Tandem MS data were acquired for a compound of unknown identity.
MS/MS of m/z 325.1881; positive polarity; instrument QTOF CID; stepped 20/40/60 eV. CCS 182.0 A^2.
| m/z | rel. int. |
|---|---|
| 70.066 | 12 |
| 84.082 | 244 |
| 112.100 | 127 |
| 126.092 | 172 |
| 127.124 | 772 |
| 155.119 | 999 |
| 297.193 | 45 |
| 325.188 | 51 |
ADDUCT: [M+H]+
FORMULA: C15H24N4O4
RDBE: 6
SMILES: COC1(c2nnc(CN3CCN(C)C(=O)C3(C)C)o2)CCOC1
